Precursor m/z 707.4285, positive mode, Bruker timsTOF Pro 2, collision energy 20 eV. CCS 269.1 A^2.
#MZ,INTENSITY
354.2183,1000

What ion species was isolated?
[2M+H]+
Formula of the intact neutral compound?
C21H27N3O2
